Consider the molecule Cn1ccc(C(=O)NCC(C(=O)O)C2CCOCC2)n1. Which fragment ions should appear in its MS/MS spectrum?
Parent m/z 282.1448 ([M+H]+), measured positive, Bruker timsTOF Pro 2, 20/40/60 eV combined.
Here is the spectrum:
# HIGH (30-100%)
95.050; 109.040; 139.076
# MID (5-30%)
126.067; 138.066; 264.134
# LOW (0-5%)
67.055; 77.039; 91.055; 93.070; 95.086; 97.065
